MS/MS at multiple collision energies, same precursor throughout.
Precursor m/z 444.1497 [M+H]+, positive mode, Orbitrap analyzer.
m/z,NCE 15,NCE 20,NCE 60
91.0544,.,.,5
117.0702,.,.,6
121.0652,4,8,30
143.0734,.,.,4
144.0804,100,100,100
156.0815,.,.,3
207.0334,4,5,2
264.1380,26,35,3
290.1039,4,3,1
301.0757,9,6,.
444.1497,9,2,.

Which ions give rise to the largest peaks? 144.0804 C10H10N+; 121.0652 C8H9O+. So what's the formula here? C24H21N5O2S. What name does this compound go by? 3-[2-(1H-INDOL-3-YL)ETHYL]-2-[(3-METHOXYBENZYL)SULFANYL]-4(3H)-PTERIDINONE. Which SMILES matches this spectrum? COc1cccc(CSc2nc3nccnc3c(=O)n2CCc2c[nH]c3ccccc23)c1.
